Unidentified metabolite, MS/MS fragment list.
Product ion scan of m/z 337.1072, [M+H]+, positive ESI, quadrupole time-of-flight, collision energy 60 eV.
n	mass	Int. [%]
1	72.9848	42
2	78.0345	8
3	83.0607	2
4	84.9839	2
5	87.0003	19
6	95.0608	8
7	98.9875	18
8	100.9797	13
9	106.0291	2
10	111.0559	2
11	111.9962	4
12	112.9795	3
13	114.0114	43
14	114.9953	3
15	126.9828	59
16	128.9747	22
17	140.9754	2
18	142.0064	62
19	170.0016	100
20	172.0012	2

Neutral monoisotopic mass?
336.0989
Assign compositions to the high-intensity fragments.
170.0016 C7H5ClNO2+; 142.0064 C6H5ClNO+; 114.0114 C5H5ClN+; 98.9875 C4H2ClN+; 95.0608 C5H7N2+
Assignment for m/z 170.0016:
C7H5ClNO2+
Formula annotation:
C15H17ClN4O3
DBE:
9
Give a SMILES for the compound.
COc1ncc(C(=O)NC2CCOC2c2cnn(C)c2)cc1Cl
Which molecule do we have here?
5-chloro-6-methoxy-N-[(2R,3S)-2-(1-methyl-1H-pyrazol-4-yl)oxolan-3-yl]pyridine-3-carboxamide
